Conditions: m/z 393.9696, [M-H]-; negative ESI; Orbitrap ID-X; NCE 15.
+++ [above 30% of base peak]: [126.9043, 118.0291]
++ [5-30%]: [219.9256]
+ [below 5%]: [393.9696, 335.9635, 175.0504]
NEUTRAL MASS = 394.9767
PRECURSOR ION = C14H9IN3O3-
FORMULA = C14H10IN3O3
RDBE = 11
SMILES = c1cccc(C#N)c1OCC(=O)NN=Cc1ccc(I)o1
